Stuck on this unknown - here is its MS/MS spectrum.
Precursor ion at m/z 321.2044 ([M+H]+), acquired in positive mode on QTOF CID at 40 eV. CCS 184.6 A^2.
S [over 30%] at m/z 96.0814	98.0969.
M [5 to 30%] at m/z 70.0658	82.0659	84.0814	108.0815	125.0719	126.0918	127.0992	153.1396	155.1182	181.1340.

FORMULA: C15H24N6O2
SMILES: CCN1CCCC(N2CC(NC(=O)Cc3cnnn3C)C2)C1=O
